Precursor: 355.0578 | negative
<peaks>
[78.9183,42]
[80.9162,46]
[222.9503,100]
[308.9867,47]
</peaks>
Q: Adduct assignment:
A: [M+Cl]-
Q: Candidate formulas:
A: C15H11F3N4O (-0.3 ppm), C9H13FN6O6 (+1.1 ppm), C12H12F4N4O2 (-3.9 ppm); 40 CHNOPSFCl formulas within 5 ppm
Q: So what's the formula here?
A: C15H11F3N4O
Q: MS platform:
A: Orbitrap ID-X
Q: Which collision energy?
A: merged NCE 15/20/60
